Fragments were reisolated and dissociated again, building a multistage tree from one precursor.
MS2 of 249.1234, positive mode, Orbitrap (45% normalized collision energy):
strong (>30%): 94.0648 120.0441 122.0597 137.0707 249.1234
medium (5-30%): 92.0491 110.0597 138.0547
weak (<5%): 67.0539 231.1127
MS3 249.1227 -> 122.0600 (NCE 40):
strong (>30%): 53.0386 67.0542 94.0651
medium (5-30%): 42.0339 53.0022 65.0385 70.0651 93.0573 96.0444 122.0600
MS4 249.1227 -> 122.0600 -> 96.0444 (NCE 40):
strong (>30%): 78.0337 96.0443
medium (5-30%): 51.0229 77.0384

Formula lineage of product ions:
C13H17N2O3+ -(C6H9NO2)-> C7H8NO+ -(C2H2)-> C5H6NO+
- State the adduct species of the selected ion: [M+H]+
- Formula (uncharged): C13H16N2O3
- Assigned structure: C(=O)(NC1CCC(C(=O)O)C1)c1ccc(C)nc1
